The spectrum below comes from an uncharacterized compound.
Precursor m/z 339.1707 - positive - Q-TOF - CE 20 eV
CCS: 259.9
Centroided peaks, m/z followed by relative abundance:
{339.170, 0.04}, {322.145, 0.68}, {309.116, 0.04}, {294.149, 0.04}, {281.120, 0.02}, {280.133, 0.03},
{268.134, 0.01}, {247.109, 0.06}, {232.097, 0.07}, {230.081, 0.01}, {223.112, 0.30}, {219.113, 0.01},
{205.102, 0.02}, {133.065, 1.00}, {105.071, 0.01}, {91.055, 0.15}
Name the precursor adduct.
[M+H]+
Determine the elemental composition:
C20H22N2O3
Compound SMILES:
C(=O)(C1OCCc2ccccc21)N(CCC(N)=O)Cc1ccccc1
